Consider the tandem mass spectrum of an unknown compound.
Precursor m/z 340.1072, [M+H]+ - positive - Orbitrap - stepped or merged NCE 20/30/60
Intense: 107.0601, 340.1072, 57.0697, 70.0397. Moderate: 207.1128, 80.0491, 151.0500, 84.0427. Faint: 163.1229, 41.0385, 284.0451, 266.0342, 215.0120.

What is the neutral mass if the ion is [M+H]+? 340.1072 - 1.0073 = 339.0999 Da.
35 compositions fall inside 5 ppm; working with C13H17N5O4S (-0.6 ppm; RDBE 8).
Formulas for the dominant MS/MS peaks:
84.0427 C2H4N4+, loss of C11H14NO4S
70.0397 C2H4N3+, loss of C11H14N2O4S
57.0697 C4H9+, loss of C9H9N5O4S; butyl cation
41.0385 C3H5+, loss of C10H13N5O4S
Substructures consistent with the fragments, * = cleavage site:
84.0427 *Nn1cnnc1
70.0397 *n1cnnc1
57.0697 *CCCC
Spectrum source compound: CCCCOC(=O)Nc1ccc(S(=O)(=O)Nn2cnnc2)cc1, C13H17N5O4S.
